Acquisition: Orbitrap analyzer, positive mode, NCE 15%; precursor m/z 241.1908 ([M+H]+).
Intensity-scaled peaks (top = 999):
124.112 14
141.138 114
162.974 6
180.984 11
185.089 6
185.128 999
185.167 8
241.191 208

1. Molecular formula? C13H24N2O2
2. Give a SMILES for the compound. C1CCC2(CCCN2C(=O)OC(C)(C)C)CN1
